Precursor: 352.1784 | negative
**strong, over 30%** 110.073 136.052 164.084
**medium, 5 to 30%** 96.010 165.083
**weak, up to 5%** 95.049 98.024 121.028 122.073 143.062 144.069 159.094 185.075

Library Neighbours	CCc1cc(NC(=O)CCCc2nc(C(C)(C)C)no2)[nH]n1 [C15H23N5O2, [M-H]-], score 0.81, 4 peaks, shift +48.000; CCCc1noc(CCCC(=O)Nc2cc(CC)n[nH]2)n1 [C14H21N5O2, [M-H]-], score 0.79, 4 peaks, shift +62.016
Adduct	[M-H]-
Formula	C19H23N5O2
Fragments	164.084 C8H10N3O-; 136.052 C6H6N3O-; 110.073 C5H8N3-
Smiles	CCc1cc(NC(=O)CCc2nc(-c3ccc(C(C)C)cc3)no2)[nH]n1
Instrument	Bruker timsTOF Pro 2
Collision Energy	40 eV
Ccs	205.4
